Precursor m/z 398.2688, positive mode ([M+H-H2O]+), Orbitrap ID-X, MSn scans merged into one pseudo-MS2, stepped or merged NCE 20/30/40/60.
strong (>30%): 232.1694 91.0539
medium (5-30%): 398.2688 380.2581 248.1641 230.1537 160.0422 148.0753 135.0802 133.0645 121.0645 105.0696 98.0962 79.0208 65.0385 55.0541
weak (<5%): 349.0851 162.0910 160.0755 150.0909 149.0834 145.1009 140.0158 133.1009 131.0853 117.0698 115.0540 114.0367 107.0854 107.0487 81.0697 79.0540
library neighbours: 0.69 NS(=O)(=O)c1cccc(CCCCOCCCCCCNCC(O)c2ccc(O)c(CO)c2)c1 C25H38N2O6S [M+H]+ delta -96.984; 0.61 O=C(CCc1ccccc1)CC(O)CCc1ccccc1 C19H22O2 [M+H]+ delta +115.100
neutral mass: 415.2723
candidate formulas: C25H37NO4 (-0.4 ppm), C17H39ClFN5O3 (-1.1 ppm), C26H38FNS (+2.9 ppm); 18 CHNOPSFCl formulas within 5 ppm
formula: C25H37NO4
precursor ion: C25H36NO3+
fragments: 232.1694 C15H22NO+; 230.1537 C15H20NO+; 135.0802 C9H11O+; 91.0539 C7H7+; 65.0385 C5H5+
diagnostic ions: 91.0539 = benzyl/tropylium
smiles: OCc1cc(C(O)CNCCCCCCOCCCCc2ccccc2)ccc1O
name: salmeterol
